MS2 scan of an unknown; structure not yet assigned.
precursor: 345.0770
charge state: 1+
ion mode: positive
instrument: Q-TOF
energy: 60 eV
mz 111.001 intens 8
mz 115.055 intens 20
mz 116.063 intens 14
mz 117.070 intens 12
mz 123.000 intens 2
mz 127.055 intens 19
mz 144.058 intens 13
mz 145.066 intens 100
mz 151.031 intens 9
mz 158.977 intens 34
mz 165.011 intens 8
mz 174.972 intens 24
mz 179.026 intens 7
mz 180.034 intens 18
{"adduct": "[M+H]+", "formula": "C15H18Cl2N2O3", "smiles": "CC(=O)NC(C)C(=O)NC1CCCOc2c1ccc(Cl)c2Cl"}
